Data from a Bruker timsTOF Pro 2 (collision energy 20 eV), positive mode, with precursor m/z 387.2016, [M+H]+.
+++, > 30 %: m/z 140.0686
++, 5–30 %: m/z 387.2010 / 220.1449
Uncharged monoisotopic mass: 386.1930. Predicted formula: C18H25F3N4O2. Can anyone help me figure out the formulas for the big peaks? 220.1449 C12H18N3O+; 140.0686 C5H9F3N+. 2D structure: CC(C(=O)N1CCC(CNC(=O)c2ccccn2)CC1)N(C)CC(F)(F)F.
